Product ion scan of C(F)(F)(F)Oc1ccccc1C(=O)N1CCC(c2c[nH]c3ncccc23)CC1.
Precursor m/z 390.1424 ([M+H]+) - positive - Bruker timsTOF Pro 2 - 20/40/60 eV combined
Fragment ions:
75.0235 2
95.0296 17
119.0608 14
120.0681 7
123.0251 30
131.0608 3
145.0764 4
157.0764 3
159.0921 8
189.0163 80
390.1438 100
CCS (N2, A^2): 190.9
